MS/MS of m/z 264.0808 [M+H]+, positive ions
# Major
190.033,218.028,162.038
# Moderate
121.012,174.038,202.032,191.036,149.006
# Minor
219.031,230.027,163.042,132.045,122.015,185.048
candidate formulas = C7H16F2NO5P (+0.4 ppm), C12H13N3O2S (+2.6 ppm), C11H18ClNO2S (-4.4 ppm), C7H14ClN7S (+5.8 ppm), C14H14ClNO2 (+8.4 ppm); 30 CHNOPSFCl formulas within 10 ppm
formula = C12H13N3O2S
fragments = 218.028 C11H8NO2S+; 202.032 C11H8NOS+; 190.033 C10H8NOS+; 174.038 C10H8NS+; 162.038 C9H8NS+
rdbe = 8
groups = amide; phenol; primary amine; benzene ring; thiazole
smiles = NCCc1nc(-c2ccc(O)c(C(N)=O)c2)cs1
instrument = Bruker timsTOF Pro 2
collision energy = 40 eV
